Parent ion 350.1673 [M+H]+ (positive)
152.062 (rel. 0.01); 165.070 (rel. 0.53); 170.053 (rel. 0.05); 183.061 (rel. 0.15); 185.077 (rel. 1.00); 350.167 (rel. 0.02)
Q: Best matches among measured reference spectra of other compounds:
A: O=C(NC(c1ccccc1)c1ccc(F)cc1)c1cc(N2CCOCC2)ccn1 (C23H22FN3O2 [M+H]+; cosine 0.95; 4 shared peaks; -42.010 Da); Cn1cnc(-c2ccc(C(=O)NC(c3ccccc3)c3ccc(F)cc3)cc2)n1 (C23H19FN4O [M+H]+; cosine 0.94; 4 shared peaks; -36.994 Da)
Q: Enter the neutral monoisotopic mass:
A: 349.1590
Q: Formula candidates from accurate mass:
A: C21H20FN3O (+2.8 ppm), C11H24N7O4P (-7.8 ppm), C15H25ClFN3O3 (+9.1 ppm), C13H27ClF3N3S (+9.7 ppm); 50 CHNOPSFCl formulas within 10 ppm
Q: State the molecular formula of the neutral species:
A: C21H20FN3O
Q: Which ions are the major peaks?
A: 185.077 C13H10F+, 183.061 C13H8F+, 165.070 C13H9+
Q: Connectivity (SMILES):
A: O=C(NC(c1ccccc1)c1ccc(F)cc1)C1CCCc2[nH]cnc21
Q: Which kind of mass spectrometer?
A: Bruker timsTOF Pro 2
Q: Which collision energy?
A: stepped 20/40/60 eV
Q: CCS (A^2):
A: 191.9
